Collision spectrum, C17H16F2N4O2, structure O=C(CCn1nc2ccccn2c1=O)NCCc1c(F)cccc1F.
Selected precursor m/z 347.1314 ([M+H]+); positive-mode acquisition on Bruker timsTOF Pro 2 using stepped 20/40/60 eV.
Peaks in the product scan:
Ion m/z|abundance|Annotation
78.0339|0.05|C5H4N+
93.0450|0.08|
94.0526|0.04|
101.0388|0.06|C8H5+
121.0452|0.06|C8H6F+
136.0511|1.00|C6H6N3O+
141.0516|0.18|C8H7F2+
148.0510|0.11|C7H6N3O+
190.0619|0.50|C9H8N3O2+
212.0889|0.08|C11H12F2NO+
347.1319|0.18|C17H17F2N4O2+
Collision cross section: 175.8
